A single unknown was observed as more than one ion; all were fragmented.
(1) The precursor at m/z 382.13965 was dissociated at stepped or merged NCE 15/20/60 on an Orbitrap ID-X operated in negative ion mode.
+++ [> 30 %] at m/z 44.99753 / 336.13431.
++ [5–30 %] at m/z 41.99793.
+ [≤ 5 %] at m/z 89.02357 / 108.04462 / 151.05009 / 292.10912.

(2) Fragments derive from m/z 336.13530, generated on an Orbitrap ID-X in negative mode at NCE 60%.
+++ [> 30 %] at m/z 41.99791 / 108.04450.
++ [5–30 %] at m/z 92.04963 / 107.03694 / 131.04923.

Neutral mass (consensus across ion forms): 337.1414 from 382.13965 as [M+HCOO]-; 337.1426 from 336.13530 as [M-H]-
MolecularFormula: C19H19N3O3. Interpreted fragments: from the [M-H]- precursor, 41.99791 CNO-. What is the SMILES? Cc1ccc(-c2nc(CCNC(=O)c3ccc(=O)n(C)c3)co2)cc1.
